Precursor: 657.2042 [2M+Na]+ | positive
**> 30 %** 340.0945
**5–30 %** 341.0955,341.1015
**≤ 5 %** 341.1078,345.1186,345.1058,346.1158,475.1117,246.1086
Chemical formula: C17H16FNO4
Instrument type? Bruker timsTOF Pro 2
Energy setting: 40 eV
Collision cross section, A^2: 240.8
